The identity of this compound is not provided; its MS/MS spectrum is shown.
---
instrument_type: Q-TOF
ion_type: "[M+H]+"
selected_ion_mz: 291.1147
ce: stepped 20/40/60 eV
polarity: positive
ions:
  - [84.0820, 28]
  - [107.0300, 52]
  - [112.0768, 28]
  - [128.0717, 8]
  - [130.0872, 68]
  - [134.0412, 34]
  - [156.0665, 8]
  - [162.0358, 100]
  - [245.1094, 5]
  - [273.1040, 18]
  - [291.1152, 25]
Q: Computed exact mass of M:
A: 290.1067
Q: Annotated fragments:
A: 162.0358 C9H5FNO+, 134.0412 C8H5FN+, 130.0872 C6H12NO2+
Q: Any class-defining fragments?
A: 84.0820 = tetrahydropyridinium (piperidine type)
Q: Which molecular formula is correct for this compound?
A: C15H15FN2O3
Q: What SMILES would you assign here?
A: O=C(O)C1CCCN(C(=O)c2cc3c(F)cccc3[nH]2)C1
